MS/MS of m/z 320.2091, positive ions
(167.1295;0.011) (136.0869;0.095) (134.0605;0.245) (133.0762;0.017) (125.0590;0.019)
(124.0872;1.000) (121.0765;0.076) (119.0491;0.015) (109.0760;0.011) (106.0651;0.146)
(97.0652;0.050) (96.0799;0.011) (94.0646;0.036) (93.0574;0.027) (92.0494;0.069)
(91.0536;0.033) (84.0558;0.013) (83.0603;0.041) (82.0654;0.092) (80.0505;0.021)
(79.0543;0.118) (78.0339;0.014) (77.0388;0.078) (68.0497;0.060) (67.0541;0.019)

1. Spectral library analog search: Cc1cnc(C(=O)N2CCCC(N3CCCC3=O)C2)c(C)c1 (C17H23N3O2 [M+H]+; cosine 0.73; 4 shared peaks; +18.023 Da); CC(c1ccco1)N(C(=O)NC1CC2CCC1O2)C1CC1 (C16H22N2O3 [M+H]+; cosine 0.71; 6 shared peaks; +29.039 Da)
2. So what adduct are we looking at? [M+H]+
3. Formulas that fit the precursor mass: C16H25N5O2 (+3.1 ppm), C11H26ClN9 (+5.8 ppm), C15H29NO6 (+7.3 ppm); 12 CHNOPSFCl formulas within 10 ppm
4. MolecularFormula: C16H25N5O2
5. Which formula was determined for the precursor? C16H26N5O2+
6. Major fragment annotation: 136.0869 C7H10N3+, 134.0605 C8H8NO+, 124.0872 C6H10N3+, 106.0651 C7H8N+, 79.0543 C6H7+
7. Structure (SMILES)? CN(Cc1nnc(C2CC2)n1C)C(=O)C12CNCC1CCOC2
8. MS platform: Bruker timsTOF Pro 2
9. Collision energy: 60 eV
10. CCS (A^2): 176.2
